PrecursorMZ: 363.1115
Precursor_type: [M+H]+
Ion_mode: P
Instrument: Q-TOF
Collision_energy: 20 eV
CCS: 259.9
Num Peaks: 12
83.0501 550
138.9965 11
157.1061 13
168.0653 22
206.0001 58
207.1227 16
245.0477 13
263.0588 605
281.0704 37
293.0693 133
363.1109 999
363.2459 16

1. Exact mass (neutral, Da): 362.1033
2. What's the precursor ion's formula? C18H20ClN2O4+
3. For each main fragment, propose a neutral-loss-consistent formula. 293.0693 C14H14ClN2O3+, 263.0588 C13H12ClN2O2+, 83.0501 C5H7O+
4. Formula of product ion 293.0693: C14H14ClN2O3+
5. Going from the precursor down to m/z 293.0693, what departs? C4H6O
6. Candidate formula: C18H19ClN2O4
7. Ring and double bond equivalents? 10
8. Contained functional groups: amide; benzene ring; morpholine; aryl chloride
9. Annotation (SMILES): CC1CN(C(=O)c2coc(-c3ccccc3Cl)n2)CC2(CCOC2)O1
10. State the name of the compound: 9-[2-(2-chlorophenyl)-1,3-oxazole-4-carbonyl]-7-methyl-2,6-dioxa-9-azaspiro[4.5]decane
